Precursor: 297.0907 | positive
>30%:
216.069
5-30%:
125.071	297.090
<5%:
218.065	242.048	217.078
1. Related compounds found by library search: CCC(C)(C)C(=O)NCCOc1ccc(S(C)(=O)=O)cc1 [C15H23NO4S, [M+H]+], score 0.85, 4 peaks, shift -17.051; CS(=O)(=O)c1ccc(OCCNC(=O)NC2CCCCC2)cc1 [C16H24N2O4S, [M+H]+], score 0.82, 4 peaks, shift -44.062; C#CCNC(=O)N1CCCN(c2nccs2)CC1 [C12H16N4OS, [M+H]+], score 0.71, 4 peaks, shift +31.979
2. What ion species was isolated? [M+H]+
3. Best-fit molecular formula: C13H16N2O4S
4. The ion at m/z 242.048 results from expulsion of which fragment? C3H5N
5. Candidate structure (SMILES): c1cc(OCCNC(=O)NCC#C)ccc1S(C)(=O)=O
6. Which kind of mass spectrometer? Bruker timsTOF Pro 2
7. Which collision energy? 20 eV
8. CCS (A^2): 169.4
